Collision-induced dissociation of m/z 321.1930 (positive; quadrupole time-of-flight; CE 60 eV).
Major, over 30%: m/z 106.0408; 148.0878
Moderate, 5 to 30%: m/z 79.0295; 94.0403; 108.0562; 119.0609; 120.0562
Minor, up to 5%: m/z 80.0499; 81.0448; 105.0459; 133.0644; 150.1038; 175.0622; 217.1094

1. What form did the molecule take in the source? [M+H]+
2. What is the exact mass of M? 320.1848
3. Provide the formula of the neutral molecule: C16H24N4O3
4. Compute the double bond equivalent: 7
5. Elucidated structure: COCC1CC(OC)CN1C(=O)c1ccnc(N2CCCC2)n1
